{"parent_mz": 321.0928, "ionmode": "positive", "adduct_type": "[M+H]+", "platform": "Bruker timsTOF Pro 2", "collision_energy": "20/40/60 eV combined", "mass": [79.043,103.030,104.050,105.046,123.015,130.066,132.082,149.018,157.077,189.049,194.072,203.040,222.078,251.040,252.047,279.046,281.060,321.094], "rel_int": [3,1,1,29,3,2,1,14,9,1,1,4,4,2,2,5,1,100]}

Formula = C16H12N6S
Groups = nitrile, pyridine
Smiles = N#Cc1ccc(Sc2nnc(-c3ccncc3)n2C2CC2)nc1
